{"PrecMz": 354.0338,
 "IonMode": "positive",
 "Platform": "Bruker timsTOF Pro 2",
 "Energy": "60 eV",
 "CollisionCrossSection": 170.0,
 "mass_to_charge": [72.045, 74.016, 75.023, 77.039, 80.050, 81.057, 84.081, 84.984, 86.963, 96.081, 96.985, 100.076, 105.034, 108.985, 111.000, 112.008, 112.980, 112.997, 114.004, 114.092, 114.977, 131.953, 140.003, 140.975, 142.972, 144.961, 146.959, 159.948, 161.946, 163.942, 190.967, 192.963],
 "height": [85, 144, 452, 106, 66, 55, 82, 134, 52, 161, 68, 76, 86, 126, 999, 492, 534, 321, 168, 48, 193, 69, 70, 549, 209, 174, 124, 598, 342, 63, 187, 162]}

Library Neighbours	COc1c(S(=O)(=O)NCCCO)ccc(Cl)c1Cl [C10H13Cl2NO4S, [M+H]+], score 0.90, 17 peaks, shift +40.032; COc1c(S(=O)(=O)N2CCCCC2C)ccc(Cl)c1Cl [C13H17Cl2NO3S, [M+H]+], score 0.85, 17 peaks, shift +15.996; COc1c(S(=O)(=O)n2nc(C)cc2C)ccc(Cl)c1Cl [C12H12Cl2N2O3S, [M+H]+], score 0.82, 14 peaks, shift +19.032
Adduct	[M+H]+
Formula	C13H17Cl2NO4S
Fragments	144.961 C6H3Cl2+, 111.000 C6H4Cl+, 108.985 C6H2Cl+, 105.034 C7H5O+, 96.081 C6H10N+, 84.081 C5H10N+, 77.039 C6H5+, 72.045 C3H6NO+
Diagnostic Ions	77.039 = phenyl
Smiles	COc1ccc(S(=O)(=O)N2CC(C)C(CO)C2)c(Cl)c1Cl
